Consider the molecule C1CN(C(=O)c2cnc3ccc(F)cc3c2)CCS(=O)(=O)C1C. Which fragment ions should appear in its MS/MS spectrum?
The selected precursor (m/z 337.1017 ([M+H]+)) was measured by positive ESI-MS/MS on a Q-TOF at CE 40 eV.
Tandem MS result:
| m/z | rel. int. | ion |
|---|---|---|
| 98.097 | 3 | C6H12N+ |
| 146.041 | 63 | C9H5FN+ |
| 148.056 | 13 | C9H7FN+ |
| 161.064 | 6 |  |
| 174.036 | 100 | C10H5FNO+ |
| 176.051 | 80 | C10H7FNO+ |
| 188.051 | 9 | C11H7FNO+ |
| 203.062 | 5 | C11H8FN2O+ |
| 203.099 | 9 | C12H12FN2+ |
| 217.078 | 4 | C12H10FN2O+ |
| 231.093 | 5 | C13H12FN2O+ |
| 271.124 | 5 | C16H16FN2O+ |
| 337.102 | 16 | C16H18FN2O3S+ |
